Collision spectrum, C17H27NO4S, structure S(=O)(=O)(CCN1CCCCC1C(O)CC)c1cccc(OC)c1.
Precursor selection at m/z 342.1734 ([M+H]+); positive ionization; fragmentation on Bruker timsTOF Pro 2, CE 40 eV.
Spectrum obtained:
67.0539 | 54 C5H7+
82.0653 | 87 C5H8N+
84.0806 | 105 C5H10N+
96.0808 | 200 C6H10N+
97.0887 | 412 C6H11N+
98.0960 | 160 C6H12N+
107.0495 | 128 C7H7O+
108.0571 | 108 C7H8O+
109.1016 | 63 C8H13+
110.0965 | 351 C7H12N+
124.1123 | 217 C8H14N+
125.1200 | 283 C8H15N+
138.1282 | 999 C9H16N+
152.1441 | 535 C10H18N+
156.1387 | 333 C9H18NO+
170.1543 | 105 C10H20NO+
171.0110 | 53 C7H7O3S+
228.0683 | 66 C10H14NO3S+
282.1157 | 222 C14H20NO3S+
324.1626 | 408 C17H26NO3S+
Ion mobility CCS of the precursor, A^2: 179.2
